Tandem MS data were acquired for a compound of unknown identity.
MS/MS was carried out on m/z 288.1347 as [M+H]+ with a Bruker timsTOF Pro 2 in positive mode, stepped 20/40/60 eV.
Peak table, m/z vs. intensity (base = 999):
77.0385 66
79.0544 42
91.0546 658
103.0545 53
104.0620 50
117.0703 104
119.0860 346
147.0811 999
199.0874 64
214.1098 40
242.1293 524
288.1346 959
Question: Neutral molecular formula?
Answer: C15H17N3O3
Question: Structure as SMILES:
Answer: CC(C)c1cccc(C(=O)Nc2cnn(CC(=O)O)c2)c1
Question: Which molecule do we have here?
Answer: 2-{4-[3-(propan-2-yl)benzamido]-1H-pyrazol-1-yl}acetic acid
